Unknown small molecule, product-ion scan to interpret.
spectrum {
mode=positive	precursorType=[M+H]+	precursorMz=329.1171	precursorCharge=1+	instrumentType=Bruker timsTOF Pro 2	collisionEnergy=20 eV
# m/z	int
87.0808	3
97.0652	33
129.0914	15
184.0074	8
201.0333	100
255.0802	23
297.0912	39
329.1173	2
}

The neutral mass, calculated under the [M+H]+ assumption, is 329.1171 - 1.0073 = 328.1098 Da.
Mass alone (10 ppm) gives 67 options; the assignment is C14H20N2O5S, error +1.6 ppm, RDBE 6.
The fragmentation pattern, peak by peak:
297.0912 C13H17N2O4S+, loss of methanol (CH4O)
255.0802 C11H15N2O3S+, loss of C3H6O2
201.0333 C7H9N2O3S+, loss of C7H12O2
184.0074 C7H6NO3S+, loss of C7H15NO2
129.0914 C7H13O2+, loss of C7H8N2O3S
97.0652 C6H9O+, loss of C8H12N2O4S
87.0808 C5H11O+, loss of C9H10N2O4S
Interpreted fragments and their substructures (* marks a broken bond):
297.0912 *C(=O)CC(C)(CC)NC(=O)c1ccc(S(N)(=O)=O)cc1
255.0802 *C(C)(CC)NC(=O)c1ccc(S(N)(=O)=O)cc1
201.0333 *NC(=O)c1ccc(S(N)(=O)=O)cc1
184.0074 *C(=O)c1ccc(S(N)(=O)=O)cc1
The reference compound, c1cc(S(N)(=O)=O)ccc1C(=O)NC(C)(CC)CC(=O)OC, has the formula C14H20N2O5S.
